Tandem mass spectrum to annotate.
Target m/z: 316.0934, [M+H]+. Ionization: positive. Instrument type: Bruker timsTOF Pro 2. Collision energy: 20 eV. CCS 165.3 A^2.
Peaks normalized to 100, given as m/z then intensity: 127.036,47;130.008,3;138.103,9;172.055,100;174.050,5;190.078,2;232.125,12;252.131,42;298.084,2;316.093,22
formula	C13H15F2N3O2S
groups	sulfonamide; benzene ring; pyrazole; aryl fluoride
smiles	CC(C)c1cc(NS(=O)(=O)Cc2ccc(F)cc2F)[nH]n1
